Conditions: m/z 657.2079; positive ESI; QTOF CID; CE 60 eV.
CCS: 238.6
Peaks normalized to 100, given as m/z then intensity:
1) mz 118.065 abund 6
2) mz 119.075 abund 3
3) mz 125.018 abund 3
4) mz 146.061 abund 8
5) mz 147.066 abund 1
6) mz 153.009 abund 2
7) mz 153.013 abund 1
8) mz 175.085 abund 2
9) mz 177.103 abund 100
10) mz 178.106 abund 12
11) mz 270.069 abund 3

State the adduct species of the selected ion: [2M+H]+. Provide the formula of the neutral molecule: C16H16N4O2S. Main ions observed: 270.069 C14H12N3OS+, 177.103 C10H13N2O+, 146.061 C9H8NO+, 119.075 C8H9N+, 118.065 C8H8N+. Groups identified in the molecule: amide; aniline nitrogen; benzene ring; thiophene. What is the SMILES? CNC(=O)Cc1ccc(NCc2nc(-c3cccs3)no2)cc1.
